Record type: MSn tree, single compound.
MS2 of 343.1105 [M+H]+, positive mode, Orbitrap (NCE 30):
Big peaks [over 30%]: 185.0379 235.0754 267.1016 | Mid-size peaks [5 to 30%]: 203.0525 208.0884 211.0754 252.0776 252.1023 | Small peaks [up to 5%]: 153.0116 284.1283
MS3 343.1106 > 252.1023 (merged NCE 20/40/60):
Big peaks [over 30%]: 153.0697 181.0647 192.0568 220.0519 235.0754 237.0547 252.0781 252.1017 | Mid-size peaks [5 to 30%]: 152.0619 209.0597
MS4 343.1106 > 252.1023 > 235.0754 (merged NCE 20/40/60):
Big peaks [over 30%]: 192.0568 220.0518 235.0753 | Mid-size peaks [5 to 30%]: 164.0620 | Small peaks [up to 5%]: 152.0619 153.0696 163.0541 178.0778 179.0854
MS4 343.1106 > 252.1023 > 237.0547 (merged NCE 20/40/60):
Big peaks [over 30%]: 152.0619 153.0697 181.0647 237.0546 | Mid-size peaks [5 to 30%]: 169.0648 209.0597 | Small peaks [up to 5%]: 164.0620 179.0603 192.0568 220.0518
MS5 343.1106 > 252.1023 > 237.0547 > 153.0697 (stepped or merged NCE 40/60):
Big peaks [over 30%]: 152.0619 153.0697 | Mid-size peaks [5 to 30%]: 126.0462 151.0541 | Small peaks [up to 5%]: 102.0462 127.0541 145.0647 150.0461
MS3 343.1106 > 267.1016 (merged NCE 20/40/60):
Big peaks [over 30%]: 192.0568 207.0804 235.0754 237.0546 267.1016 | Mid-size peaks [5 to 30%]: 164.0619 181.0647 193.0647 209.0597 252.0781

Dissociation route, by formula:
C18H19N2O3S+ -(C2H5NOS)-> C16H14NO2+ -(H3N)-> C16H11O2+
C18H19N2O3S+ -(CH4N2S)-> C17H15O3+
FORMULA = C18H18N2O3S
SMILES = COC(=O)C1=C(C)NC(=S)NC1c1ccc(OC)c2ccccc12
